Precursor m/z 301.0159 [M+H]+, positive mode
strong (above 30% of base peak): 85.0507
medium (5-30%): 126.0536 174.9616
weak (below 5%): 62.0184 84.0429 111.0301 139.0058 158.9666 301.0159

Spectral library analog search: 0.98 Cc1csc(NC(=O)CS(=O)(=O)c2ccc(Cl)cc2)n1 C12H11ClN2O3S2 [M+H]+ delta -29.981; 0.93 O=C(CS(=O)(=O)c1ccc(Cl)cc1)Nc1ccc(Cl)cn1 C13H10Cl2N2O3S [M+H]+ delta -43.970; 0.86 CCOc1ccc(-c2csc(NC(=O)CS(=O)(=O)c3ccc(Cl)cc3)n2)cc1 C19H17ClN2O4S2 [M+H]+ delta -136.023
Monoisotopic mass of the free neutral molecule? 300.0084
Elemental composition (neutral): C10H9ClN4O3S
Assigned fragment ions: 174.9616 C6H4ClO2S+; 126.0536 C4H6N4O+; 85.0507 C2H5N4+
Deduced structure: O=C(CS(=O)(=O)c1ccc(Cl)cc1)Nc1ncn[nH]1
MS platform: Orbitrap ID-X
Energy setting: 30% (normalized)
